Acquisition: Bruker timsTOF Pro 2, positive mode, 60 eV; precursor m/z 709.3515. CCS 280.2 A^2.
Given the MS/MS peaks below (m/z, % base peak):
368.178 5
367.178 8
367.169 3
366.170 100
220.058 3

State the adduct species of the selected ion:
[2M+Na]+
Monoisotopic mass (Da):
343.1808
Which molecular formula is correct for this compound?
C18H22FN5O
Precursor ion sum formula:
C36H44F2N10NaO2+
Annotate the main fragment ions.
366.170 C18H22FN5NaO+
